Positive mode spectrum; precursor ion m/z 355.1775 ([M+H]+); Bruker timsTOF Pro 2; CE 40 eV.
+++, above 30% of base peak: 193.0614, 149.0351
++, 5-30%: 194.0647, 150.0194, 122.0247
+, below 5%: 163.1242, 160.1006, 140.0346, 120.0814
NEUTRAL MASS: 354.1692
PRECURSOR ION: C19H23N4O3+
FRAGMENTS: 193.0614 C9H9N2O3+; 163.1242 C10H15N2+; 150.0194 C7H4NO3+; 149.0351 C7H5N2O2+; 122.0247 C6H4NO2+
FORMULA: C19H22N4O3
RDBE: 11
GROUPS: carboxylic acid; amide; tertiary amine; aniline nitrogen; benzene ring; pyridine; piperazine
SMILES: O=C(O)c1ccc(C(=O)NCCN2CCN(c3ccccc3)CC2)nc1
